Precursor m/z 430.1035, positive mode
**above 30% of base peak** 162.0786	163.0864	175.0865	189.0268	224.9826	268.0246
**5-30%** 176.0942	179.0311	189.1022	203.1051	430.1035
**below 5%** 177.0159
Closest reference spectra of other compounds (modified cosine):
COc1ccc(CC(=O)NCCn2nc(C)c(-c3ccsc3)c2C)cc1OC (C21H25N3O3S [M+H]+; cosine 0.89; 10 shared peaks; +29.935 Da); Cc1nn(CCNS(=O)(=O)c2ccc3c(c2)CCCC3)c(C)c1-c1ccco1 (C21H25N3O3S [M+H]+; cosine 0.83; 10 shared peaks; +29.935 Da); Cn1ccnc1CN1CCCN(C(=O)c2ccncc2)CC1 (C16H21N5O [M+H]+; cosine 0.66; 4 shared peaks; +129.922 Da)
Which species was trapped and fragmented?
[M+H]+
MolecularFormula:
C18H18F3N3O4S
Main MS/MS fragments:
268.0246 C9H9F3NO3S+; 224.9826 C7H4F3O3S+; 189.1022 C11H13N2O+; 176.0942 C10H12N2O+; 175.0865 C10H11N2O+; 163.0864 C9H11N2O+; 162.0786 C9H10N2O+
Write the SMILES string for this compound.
Cc1nn(CCNS(=O)(=O)c2ccc(OC(F)(F)F)cc2)c(C)c1-c1ccco1
Which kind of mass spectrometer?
Orbitrap ID-X
Energy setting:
NCE 45
